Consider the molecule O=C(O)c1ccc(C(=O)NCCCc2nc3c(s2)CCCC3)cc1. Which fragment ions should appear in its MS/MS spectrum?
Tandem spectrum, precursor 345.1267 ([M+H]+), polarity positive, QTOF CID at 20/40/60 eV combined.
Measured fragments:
[121.0288:17.0] C7H5O2+
[149.0246:57.1] C8H5O3+
[152.0533:19.4] C8H10NS+
[180.0847:73.1] C10H14NS+
[327.1171:5.5] C18H19N2O2S+
[345.1281:100.0] C18H21N2O3S+
Collision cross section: 187.8
